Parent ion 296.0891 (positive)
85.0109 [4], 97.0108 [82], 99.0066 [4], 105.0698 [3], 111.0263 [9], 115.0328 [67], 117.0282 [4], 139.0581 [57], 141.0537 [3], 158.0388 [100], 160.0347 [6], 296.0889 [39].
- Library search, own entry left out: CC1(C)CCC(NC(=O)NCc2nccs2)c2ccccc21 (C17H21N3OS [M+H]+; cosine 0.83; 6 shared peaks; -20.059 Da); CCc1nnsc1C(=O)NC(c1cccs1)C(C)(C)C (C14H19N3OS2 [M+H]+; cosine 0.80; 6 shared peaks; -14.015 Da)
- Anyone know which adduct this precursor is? [M+H]+
- Elemental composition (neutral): C13H17N3OS2
- What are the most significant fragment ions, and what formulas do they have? 158.0388 C5H8N3OS+, 139.0581 C8H11S+, 115.0328 C4H7N2S+, 97.0108 C5H5S+, 85.0109 C4H5S+
- Chemical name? 4-ethyl-N-[2-methyl-1-(thiophen-2-yl)propyl]-1,2,3-thiadiazole-5-carboxamide
- Resolved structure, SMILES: CCc1nnsc1C(=O)NC(c1cccs1)C(C)C
- Instrument: Bruker timsTOF Pro 2
- Energy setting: 20/40/60 eV combined
- CCS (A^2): 167.1
